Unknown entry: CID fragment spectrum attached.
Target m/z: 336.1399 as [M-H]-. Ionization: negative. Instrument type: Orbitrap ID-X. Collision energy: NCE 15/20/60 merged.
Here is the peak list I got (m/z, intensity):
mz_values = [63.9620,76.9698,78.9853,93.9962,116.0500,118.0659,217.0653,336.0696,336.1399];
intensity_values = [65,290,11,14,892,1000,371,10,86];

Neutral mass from [M-H]-: 336.1399 + 1.0073 = 337.1472 Da.
22 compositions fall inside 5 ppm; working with C16H23N3O3S (+3.5 ppm; RDBE 7).
MS2 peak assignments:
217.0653 C8H13N2O3S-, loss of C8H9N
118.0659 C8H8N-, loss of C8H14N2O3S
116.0500 C8H6N-, loss of C8H16N2O3S
76.9698 CHO2S-, loss of C15H21N3O
63.9620 O2S-, loss of C16H22N3O
The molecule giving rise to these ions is CS(=O)(=O)NCC1CCCCN1C(=O)N1CCc2ccccc21 (C16H23N3O3S).
